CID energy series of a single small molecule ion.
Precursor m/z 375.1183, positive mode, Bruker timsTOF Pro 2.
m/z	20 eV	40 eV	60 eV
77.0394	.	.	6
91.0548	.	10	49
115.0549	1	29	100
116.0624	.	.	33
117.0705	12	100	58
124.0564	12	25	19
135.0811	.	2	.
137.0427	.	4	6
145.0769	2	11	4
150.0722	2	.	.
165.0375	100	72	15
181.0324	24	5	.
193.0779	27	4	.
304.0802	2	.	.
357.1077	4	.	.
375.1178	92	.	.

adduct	[M+H]+
formula	C19H19FN2O3S
smiles	O=C1C(NS(=O)(=O)c2ccc3c(c2)CCC3)CCN1c1ccccc1F
